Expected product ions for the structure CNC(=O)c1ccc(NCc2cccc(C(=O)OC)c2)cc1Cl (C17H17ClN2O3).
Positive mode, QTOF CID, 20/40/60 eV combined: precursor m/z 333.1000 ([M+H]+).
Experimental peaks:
big peaks [over 30%]:
91.054, 119.050, 148.076, 149.060, 301.075, 302.062, 333.101
mid-size peaks [5 to 30%]:
140.027, 197.048
small peaks [up to 5%]:
77.039, 89.039, 90.047, 105.034, 106.041, 118.041, 120.081, 276.078
